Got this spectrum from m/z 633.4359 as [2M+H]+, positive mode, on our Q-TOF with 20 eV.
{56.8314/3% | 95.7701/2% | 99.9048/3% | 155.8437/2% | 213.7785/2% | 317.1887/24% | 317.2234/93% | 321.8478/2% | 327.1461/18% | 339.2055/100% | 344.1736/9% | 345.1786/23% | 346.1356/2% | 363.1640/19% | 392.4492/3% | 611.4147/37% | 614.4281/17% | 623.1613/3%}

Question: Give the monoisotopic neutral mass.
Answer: 316.2151
Question: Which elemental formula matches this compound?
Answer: C19H28N2O2
